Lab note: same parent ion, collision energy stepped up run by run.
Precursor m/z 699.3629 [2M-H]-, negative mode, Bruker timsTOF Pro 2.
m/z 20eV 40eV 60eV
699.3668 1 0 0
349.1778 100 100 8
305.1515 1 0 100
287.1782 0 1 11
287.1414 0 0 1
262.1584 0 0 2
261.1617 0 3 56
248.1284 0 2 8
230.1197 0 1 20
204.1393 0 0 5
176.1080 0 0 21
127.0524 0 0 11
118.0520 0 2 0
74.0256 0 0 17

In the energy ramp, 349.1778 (C18H25N2O5-) starts as the base peak and 305.1515 (C16H21N2O4-) ends as it.
Suggest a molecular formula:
C18H26N2O5
Write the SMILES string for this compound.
CC(NC(=O)c1ccc(C(C)(C)C)cc1)C(=O)NC(C(=O)O)C(C)O
Putative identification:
2-[(2S)-2-[(4-tert-butylphenyl)formamido]propanamido]-3-hydroxybutanoic acid
